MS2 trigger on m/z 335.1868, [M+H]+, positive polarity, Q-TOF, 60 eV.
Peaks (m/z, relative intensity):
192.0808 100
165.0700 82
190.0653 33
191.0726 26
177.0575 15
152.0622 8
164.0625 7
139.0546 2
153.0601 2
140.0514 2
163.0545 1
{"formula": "C20H22N4O", "smiles": "C(#N)c1ccccc1-c1ccc(CN2CCCN(C(N)=O)CC2)cc1"}
